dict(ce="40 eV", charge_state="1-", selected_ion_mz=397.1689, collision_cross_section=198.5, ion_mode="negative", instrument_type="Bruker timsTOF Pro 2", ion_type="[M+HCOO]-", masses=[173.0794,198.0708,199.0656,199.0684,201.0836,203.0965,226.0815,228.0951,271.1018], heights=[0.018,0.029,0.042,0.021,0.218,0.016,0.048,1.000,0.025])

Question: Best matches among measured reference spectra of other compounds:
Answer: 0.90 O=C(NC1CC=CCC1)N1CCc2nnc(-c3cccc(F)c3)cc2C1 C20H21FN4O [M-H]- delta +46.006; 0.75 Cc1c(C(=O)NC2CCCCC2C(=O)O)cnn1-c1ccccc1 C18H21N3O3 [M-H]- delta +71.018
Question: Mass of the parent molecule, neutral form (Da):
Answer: 352.1699
Question: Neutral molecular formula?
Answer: C20H21FN4O
Question: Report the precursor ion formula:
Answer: C21H22FN4O3-
Question: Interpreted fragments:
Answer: 228.0951 C13H11FN3-, 201.0836 C12H10FN2-
Question: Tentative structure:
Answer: O=C(NC1CC=CCC1)N1CCc2nnc(-c3ccc(F)cc3)cc2C1
